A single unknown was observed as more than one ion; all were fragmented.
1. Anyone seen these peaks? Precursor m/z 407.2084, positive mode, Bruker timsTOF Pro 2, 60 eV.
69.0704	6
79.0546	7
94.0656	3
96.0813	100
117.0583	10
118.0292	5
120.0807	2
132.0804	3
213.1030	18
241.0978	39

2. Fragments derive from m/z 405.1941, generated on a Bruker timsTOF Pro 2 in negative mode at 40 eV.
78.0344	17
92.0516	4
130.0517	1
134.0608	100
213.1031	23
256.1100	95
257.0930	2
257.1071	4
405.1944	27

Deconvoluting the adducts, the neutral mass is 406.2011 from 407.2084 as [M+H]+; 406.2014 from 405.1941 as [M-H]-.
1. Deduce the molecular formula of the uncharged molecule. C23H26N4O3
2. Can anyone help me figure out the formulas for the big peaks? from the [M+H]+ precursor, 241.0978 C14H13N2O2+; 213.1030 C13H13N2O+; 117.0583 C8H7N+; 94.0656 C6H8N+; 69.0704 C5H9+
3. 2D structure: O=C(NCC(CO)Cc1cccnc1)c1ccc2c(=O)n3c(nc2c1)CCCCC3
